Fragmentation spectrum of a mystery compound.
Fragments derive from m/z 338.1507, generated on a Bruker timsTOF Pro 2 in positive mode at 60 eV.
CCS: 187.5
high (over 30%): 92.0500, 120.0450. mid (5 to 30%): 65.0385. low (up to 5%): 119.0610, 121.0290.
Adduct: [M+H]+
Neutral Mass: 337.1426
Formula: C19H19N3O3
Smiles: CCCC(=O)Nc1ccc(C(=O)N2CC(=O)Nc3ccccc32)cc1
